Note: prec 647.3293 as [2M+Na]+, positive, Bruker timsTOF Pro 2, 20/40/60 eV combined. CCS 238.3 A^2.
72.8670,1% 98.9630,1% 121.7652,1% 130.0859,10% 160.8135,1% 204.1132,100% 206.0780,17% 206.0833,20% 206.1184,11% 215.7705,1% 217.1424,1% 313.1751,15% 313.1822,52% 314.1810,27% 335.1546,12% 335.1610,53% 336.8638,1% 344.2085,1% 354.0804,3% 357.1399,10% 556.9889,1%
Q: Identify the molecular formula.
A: C16H20N6O
Q: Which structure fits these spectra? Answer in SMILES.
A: Cc1nnccc1C(=O)N1CCCC1Cn1cc(C2CC2)nn1
